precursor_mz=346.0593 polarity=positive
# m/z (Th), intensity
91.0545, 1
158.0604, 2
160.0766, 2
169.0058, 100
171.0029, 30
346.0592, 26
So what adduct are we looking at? [M+H]+
So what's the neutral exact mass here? 345.0516
Formula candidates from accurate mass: C16H12ClN3O4 (+1.1 ppm), C15H12N3O5P (+1.6 ppm), C13H13ClFN3O5 (-2.2 ppm), C12H16ClF3NO3P (+3.4 ppm), C15H12F4NO2P (-6.2 ppm); 102 CHNOPSFCl formulas within 10 ppm
Formula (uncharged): C16H12ClN3O4
Report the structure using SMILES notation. COc1ccc(Cl)cc1C(=O)Nc1cccc(-c2noc(=O)[nH]2)c1
Instrument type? Bruker timsTOF Pro 2
Energy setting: 20 eV
Collision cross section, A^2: 186.4
